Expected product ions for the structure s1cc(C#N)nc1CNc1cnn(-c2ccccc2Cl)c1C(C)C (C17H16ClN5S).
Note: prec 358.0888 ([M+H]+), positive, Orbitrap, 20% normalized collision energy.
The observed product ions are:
[121.0760,5]
[180.0577,8]
[219.0686,42]
[220.0639,5]
[231.0696,12]
[232.0781,8]
[234.0796,2]
[235.0874,53]
[248.0951,33]
[341.0623,10]
[358.0887,100]
